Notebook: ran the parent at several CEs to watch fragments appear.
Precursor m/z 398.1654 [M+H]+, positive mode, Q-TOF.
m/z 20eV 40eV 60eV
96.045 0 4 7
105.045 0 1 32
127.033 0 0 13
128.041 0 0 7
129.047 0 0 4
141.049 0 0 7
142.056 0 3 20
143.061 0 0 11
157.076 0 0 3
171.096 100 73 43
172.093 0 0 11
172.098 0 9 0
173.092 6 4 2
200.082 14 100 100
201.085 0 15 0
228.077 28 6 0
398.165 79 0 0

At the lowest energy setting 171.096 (C8H15N2S+) is the base peak; at the highest, 200.082 (C11H10N3O+) is.
Formula	C20H23N5O2S
Smiles	CCCc1nc(NC(=O)Cc2c(C)nc(-c3cccnc3)[nH]c2=O)sc1CC
